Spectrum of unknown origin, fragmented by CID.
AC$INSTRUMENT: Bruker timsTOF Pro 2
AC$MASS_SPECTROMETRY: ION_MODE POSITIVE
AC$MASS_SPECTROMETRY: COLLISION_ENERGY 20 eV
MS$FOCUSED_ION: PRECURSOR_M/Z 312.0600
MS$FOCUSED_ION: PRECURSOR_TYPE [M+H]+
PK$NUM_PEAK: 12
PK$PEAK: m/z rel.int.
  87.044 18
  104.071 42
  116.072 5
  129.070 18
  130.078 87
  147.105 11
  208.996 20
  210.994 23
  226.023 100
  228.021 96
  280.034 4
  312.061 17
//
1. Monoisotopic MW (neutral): 311.0521
2. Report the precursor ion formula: C14H19BrNO2+
3. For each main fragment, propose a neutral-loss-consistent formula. 226.023 C10H13BrN+; 130.078 C10H10+; 104.071 C4H10NO2+
4. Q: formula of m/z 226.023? C10H13BrN+
5. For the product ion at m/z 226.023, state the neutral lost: C4H6O2
6. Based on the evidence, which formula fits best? C14H18BrNO2
7. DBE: 6
8. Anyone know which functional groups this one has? amide; methoxy; benzene ring; aryl bromide
9. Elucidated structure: COCCC(=O)NCC1(c2ccccc2Br)CC1
